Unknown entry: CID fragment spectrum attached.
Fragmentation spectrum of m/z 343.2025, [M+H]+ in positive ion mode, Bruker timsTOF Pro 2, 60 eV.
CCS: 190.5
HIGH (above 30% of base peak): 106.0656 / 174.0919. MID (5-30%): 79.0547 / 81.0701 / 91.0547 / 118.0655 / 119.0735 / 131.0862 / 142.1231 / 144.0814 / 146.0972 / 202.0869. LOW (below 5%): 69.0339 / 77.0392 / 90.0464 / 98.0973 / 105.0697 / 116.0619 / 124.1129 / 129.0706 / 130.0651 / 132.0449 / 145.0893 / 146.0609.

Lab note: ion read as [M+H]+, so M = 343.2025 - 1.0073 = 342.1952 Da.
The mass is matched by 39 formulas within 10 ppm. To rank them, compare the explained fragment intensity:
C20H26N2O3 +2.6 ppm, 98%
C13H23FN8O2 +7.1 ppm, 96%
C15H24F2N6O -8.0 ppm, 96%
Fragment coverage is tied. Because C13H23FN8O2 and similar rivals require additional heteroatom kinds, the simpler C20H26N2O3 is chosen (+2.6 ppm; RDBE 9).
Assign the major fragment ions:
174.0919 C11H12NO+, loss of C9H15NO2
142.1231 C8H16NO+, loss of C12H11NO2
131.0862 C10H11+, loss of C10H16N2O3
106.0656 C7H8N+, loss of C13H19NO3
81.0701 C6H9+, loss of C14H18N2O3
Candidate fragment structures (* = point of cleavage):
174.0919 *Cc1ccc(N2CCCC2=O)cc1
142.1231 *N1CCOC2CCCCC21
81.0701 *C1CCCCC1*
Answer: 1-{4-[2-(octahydro-2H-1,4-benzoxazin-4-yl)-2-oxoethyl]phenyl}pyrrolidin-2-one; C20H26N2O3; O=C1CCCN1c1ccc(CC(=O)N2CCOC3CCCCC32)cc1
